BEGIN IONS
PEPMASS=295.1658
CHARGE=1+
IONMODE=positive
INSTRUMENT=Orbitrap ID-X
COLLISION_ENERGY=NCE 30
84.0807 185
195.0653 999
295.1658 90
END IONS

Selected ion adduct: [M+H]+. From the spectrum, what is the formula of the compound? C15H22N2O4. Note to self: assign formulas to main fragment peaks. 195.0653 C10H11O4+; 84.0807 C5H10N+. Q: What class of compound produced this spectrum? Anisoles. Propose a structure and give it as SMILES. COc1cc(C(=O)NC2CCCNC2)cc(OC)c1OC. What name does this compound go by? troxipide.
